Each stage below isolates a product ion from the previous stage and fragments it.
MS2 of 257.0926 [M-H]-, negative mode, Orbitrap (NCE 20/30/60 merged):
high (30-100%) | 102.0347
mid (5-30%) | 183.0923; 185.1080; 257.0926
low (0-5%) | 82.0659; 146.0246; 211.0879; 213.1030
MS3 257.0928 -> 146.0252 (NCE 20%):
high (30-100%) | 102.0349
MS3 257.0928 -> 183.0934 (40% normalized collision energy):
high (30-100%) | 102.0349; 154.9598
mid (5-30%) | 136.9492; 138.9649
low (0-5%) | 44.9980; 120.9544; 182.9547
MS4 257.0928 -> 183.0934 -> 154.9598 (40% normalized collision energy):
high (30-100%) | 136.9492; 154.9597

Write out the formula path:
C14H13N2O3- -(C6H9NO)-> C8H4NO2-
C14H13N2O3- -(C2H2O3)-> C12H11N2-
Molecular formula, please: C14H14N2O3
Structure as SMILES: N#Cc1ccc(C(=O)N2CCCCC2C(=O)O)cc1
